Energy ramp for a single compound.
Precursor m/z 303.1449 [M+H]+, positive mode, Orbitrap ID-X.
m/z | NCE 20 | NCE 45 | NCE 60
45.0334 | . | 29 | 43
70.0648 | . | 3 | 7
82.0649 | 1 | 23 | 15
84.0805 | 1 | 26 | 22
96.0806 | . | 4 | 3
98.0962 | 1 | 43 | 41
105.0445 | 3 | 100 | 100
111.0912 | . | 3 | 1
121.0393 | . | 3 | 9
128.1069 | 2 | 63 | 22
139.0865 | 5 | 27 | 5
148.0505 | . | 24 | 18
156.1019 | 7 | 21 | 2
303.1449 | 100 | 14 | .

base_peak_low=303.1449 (C15H19N4O3+); base_peak_high=105.0445 (C6H5N2+)
Based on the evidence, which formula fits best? C15H18N4O3
Translate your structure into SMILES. COCC(=O)N1CCCCC1c1nc(-c2cccnc2)no1
Any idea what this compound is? 2-METHOXY-1-{2-[3-(PYRIDIN-3-YL)-1,2,4-OXADIAZOL-5-YL]PIPERIDIN-1-YL}ETHAN-1-ONE
